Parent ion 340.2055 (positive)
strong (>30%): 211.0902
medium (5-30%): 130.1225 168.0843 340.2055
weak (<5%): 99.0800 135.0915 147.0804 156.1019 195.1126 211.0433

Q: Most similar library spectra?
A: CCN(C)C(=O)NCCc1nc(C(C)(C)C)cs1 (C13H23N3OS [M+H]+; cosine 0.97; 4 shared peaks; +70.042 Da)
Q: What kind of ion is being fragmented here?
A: [M+H]+
Q: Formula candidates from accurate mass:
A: C17H29N3O2S (+0.5 ppm), C10H29N9S2 (-1.5 ppm), C14H30FN3O3S (-2.9 ppm); 14 CHNOPSFCl formulas within 5 ppm
Q: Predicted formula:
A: C17H29N3O2S
Q: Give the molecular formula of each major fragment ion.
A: 211.0902 C10H15N2OS+; 168.0843 C9H14NS+; 130.1225 C7H16NO+
Q: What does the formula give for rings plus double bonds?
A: 5
Q: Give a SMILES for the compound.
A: C(C)(C)(C)c1csc(C(C)NC(=O)N(C)CC2CCOCC2)n1
Q: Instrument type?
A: Orbitrap ID-X
Q: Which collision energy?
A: NCE 20%
